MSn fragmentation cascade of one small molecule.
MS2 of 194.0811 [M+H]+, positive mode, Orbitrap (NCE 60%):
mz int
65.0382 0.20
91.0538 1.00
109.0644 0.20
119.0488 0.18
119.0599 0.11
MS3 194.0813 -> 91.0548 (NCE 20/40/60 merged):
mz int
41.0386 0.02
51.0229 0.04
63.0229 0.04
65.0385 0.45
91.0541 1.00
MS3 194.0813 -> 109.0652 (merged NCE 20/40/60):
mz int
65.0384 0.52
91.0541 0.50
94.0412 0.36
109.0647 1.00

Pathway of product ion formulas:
C10H12NO3+ -(C3H5NO3)-> C7H7+
{"formula": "C10H11NO3", "class": "Organic acids and derivatives / Carboxylic acids and derivatives", "smiles": "Cc1ccc(C(=O)NCC(=O)O)cc1", "name": "4-Methylhippuric acid"}
